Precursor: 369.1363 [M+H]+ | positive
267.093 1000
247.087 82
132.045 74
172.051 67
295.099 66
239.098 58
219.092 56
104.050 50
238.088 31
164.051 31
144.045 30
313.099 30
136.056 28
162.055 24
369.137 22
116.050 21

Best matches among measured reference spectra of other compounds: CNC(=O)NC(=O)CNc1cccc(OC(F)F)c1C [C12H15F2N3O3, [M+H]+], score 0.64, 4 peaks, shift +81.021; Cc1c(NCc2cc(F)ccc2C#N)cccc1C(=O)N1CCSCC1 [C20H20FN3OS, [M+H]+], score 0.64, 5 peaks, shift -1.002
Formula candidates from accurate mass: C13H22ClF5N2O2 (+0.1 ppm), C19H17FN4O3 (+1.5 ppm), C17H22FN2O4P (-3.0 ppm), C21H20O6 (+8.2 ppm), C8H23ClF2N8O2S (-8.4 ppm); 105 CHNOPSFCl formulas within 10 ppm
Molecular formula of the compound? C19H17FN4O3
Precursor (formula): C19H18FN4O3+
Give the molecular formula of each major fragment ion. 295.099 C16H12FN4O+; 172.051 C9H6N3O+; 164.051 C9H7FNO+; 132.045 C8H6NO+; 104.050 C7H6N+
What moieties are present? ester, amide, benzene ring, aryl fluoride
Assigned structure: CCOC(=O)CN(C(=O)c1cn(-c2ccccc2)nn1)c1ccccc1F
Which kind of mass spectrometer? Bruker timsTOF Pro 2
Collision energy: 20 eV
Collision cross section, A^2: 187.3
